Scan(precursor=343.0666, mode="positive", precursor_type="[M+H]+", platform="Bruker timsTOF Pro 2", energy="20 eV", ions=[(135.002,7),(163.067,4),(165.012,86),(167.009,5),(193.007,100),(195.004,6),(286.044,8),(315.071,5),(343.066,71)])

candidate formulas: C16H11FN4O2S (+1.9 ppm), C10H14Cl2F2N6O (+5.6 ppm), C11H14N6O3S2 (+7.1 ppm), C11H18O10S (-8.0 ppm), C20H13ClF2O (-8.7 ppm); 127 CHNOPSFCl formulas within 10 ppm
formula: C16H11FN4O2S
precursor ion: C16H12FN4O2S+
smiles: Cc1ccc(-c2noc(Cn3cnc4sccc4c3=O)n2)cc1F
